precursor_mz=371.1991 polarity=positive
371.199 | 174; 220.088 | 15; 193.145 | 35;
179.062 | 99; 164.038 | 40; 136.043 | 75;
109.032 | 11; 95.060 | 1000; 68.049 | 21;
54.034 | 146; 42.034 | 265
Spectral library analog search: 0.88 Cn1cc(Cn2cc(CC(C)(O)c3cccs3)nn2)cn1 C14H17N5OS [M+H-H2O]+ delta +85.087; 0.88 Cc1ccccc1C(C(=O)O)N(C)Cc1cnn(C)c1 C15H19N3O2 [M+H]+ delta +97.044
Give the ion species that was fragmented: [M+H]+
State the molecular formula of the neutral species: C19H23FN6O
Interpreted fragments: 179.062 C9H8FN2O+; 136.043 C7H5FN2+; 95.060 C5H7N2+; 54.034 C3H4N+; 42.034 C2H4N+
SMILES: COc1ccc2c(N3CCCN(Cc4cnn(C)c4)CC3)ncnc2c1F
MS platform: Orbitrap ID-X, MSn scans merged into one pseudo-MS2
Collision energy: NCE 20/30/40/60 merged
